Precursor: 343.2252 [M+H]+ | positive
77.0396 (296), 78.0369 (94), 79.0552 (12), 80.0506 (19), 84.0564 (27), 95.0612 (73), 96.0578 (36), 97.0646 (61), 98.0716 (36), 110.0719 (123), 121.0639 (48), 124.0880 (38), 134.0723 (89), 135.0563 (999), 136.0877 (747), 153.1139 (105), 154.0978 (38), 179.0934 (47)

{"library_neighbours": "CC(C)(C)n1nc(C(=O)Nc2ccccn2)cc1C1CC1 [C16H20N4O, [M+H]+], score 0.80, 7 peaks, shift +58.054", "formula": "C18H26N6O", "fragments": "136.0877 C7H10N3+; 135.0563 C7H7N2O+; 110.0719 C5H8N3+", "rdbe": "9", "smiles": "Cc1nnc2n1CC(NC(=O)c1cc(C3CC3)n(C(C)(C)C)n1)CC2", "instrument": "Bruker timsTOF Pro 2", "collision_energy": "60 eV", "ccs": "192.3"}
